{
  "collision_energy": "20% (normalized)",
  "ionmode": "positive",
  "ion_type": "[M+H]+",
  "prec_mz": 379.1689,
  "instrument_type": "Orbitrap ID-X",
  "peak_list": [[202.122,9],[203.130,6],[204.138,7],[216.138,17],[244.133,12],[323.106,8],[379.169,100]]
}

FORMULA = C19H26N2O4S
SMILES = CC(C)CCn1ccc2c(OCC(=O)NC3CCS(=O)(=O)C3)cccc21
NAME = EiM08-38392
